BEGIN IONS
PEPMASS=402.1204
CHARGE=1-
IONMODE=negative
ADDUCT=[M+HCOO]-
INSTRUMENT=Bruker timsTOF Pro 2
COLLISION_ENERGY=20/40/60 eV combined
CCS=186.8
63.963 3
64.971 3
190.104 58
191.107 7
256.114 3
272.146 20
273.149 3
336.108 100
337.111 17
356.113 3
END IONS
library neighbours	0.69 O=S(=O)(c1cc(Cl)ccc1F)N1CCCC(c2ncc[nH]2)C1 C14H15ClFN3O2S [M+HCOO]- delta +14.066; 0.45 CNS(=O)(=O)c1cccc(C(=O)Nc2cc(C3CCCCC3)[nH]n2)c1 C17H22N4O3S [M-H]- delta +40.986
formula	C17H21F2NO3S
precursor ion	C18H22F2NO5S-
smiles	Fc1cccc(F)c1C1(CNC(=O)C2CCS(=O)(=O)C2)CCCC1
